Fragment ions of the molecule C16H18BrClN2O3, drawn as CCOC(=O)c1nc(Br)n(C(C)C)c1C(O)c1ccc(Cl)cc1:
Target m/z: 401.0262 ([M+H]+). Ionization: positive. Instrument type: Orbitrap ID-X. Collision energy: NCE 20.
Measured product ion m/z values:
strong (>30%): 268.9474 340.9685 383.0154
medium (5-30%): 310.9944 312.9373 354.9841
